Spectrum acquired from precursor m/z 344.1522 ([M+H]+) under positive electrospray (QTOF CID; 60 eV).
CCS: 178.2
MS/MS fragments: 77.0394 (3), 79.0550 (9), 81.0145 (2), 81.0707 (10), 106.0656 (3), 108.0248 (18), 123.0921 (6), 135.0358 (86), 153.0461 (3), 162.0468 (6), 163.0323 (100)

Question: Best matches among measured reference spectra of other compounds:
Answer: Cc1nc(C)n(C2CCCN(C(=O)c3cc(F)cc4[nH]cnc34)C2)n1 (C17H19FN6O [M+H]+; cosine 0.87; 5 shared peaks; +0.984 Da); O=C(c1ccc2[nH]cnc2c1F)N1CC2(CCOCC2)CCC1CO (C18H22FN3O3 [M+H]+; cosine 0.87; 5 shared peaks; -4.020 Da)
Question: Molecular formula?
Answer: C17H18FN5O2
Question: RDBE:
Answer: 11
Question: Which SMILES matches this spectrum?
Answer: c12cc(F)cc(C(=O)NC3(c4noc(C)n4)CCCCC3)c1nc[nH]2
